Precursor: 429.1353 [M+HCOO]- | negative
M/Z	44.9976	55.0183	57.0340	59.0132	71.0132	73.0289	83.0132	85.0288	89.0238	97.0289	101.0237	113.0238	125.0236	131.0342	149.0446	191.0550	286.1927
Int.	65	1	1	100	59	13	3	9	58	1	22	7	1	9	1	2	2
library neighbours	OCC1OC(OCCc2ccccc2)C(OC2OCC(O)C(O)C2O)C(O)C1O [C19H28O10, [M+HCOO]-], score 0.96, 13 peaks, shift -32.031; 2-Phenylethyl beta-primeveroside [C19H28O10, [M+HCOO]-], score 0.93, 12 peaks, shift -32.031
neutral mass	384.1380
candidate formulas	C18H17F5N4 (-0.6 ppm), C13H24N2O11 (-2.4 ppm), C23H25FS2 (-2.8 ppm), C16H30FO3PS2 (+3.4 ppm), C14H28N2O6S2 (-4.6 ppm); 62 CHNOPSFCl formulas within 5 ppm
formula	C13H24N2O11
precursor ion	C14H25N2O13-
fragments	71.0132 C3H3O2-; 59.0132 C2H3O2-; 44.9976 CHO2-
diagnostic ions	113.0238 = hexuronic-acid or hexose ring fragment, 59.0132 = acetate or sugar cross-ring ion
class	Organic oxygen compounds / Organooxygen compounds
np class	Alkaloids > Pseudoalkaloids
smiles	C[N+]([O-])=NCOC1OC(COC2OCC(O)C(O)C2O)C(O)C(O)C1O
name	Macrozamin
instrument	Orbitrap ID-X
collision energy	NCE 60%
